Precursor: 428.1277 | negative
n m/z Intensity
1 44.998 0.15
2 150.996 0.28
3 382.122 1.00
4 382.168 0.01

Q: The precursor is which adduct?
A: [M+HCOO]-
Q: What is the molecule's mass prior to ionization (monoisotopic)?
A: 383.1304
Q: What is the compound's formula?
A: C20H21N3O3S
Q: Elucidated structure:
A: O=C(NCCn1cnc2ccsc2c1=O)C1(c2ccccc2)CCOCC1
Q: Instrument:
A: Orbitrap ID-X
Q: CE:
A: 15% (normalized)
